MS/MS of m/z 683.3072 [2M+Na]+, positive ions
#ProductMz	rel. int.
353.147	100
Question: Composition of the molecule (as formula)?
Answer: C18H22N2O4
Question: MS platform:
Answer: Bruker timsTOF Pro 2
Question: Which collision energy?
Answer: 40 eV
Question: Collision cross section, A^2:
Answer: 244.3
